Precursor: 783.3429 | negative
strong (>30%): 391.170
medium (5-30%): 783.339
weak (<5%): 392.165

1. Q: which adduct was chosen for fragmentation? [2M-H]-
2. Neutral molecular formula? C20H25FN2O5
3. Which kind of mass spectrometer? Bruker timsTOF Pro 2
4. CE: 20 eV
5. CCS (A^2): 268.4
